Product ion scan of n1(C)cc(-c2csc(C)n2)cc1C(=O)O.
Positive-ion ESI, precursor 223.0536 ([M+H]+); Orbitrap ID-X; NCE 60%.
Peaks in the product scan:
- 177.049 | 645 C9H9N2S+
- 160.023 | 20 C9H6NS+
- 151.033 | 68 C7H7N2S+
- 150.038 | 870
- 149.030 | 22
- 144.069 | 35
- 136.022 | 621
- 135.014 | 57
- 124.022 | 176
- 123.014 | 36
- 117.058 | 219
- 109.011 | 999
- 106.066 | 34
- 92.050 | 56 C6H6N+
- 80.050 | 51 C5H6N+
- 74.006 | 42
- 65.039 | 47 C5H5+
- 42.034 | 24
